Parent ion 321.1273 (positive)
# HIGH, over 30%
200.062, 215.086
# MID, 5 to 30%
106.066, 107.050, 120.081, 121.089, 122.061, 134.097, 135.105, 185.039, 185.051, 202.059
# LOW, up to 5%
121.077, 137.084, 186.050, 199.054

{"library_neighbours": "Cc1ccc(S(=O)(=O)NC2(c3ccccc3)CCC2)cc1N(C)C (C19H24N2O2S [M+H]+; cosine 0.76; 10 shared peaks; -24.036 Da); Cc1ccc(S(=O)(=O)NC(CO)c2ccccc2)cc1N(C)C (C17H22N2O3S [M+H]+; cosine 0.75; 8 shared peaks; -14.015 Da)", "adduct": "[M+H]+", "candidate_formulas": "C16H20N2O3S (+1.7 ppm), C11H15F3N6O2 (-2.6 ppm), C21H17FO2 (-3.9 ppm), C9H21FN2O9 (-9.6 ppm); 55 CHNOPSFCl formulas within 10 ppm", "formula": "C16H20N2O3S", "precursor_ion": "C16H21N2O3S+", "fragments": "215.086 C9H15N2O2S+, 185.051 C8H11NO2S+, 135.105 C9H13N+, 122.061 C7H8NO+, 121.089 C8H11N+, 120.081 C8H10N+, 107.050 C7H7O+, 106.066 C7H8N+", "groups": "phenol; aniline nitrogen; sulfonamide; benzene ring", "smiles": "Cc1ccc(S(=O)(=O)NCc2ccc(O)cc2)cc1N(C)C", "instrument": "Bruker timsTOF Pro 2", "collision_energy": "40 eV", "ccs": "171.9"}
